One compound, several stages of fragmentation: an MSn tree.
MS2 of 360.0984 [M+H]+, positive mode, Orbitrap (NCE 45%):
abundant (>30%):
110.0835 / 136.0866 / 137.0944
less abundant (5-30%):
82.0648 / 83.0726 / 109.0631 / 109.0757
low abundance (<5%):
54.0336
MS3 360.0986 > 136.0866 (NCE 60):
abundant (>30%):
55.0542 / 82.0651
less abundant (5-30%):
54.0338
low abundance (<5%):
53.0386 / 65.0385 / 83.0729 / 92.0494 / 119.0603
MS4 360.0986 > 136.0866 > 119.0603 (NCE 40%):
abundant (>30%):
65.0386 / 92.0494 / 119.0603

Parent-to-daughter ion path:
C15H17F3N3O2S+ -(C8H7F3O2S)-> C7H10N3+ -(H3N)-> C7H7N2+
Formula: C15H16F3N3O2S
Smiles: O=S(=O)(Nc1cnn2c1CCCC2)c1ccc(CC(F)(F)F)cc1
